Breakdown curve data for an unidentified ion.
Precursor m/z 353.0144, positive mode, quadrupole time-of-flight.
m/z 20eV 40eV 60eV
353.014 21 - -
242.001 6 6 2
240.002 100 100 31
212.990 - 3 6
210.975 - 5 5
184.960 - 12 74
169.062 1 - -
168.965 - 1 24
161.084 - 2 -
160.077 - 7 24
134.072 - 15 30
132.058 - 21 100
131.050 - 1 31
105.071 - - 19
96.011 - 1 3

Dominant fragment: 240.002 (C10H11BrNO+) at low energy, 132.058 (C9H8O+) at high energy.
ADDUCT: [M+H]+
FORMULA: C14H13BrN2O4
SMILES: O=C(O)c1coc(CN2CCOc3ccc(Br)cc3C2)n1
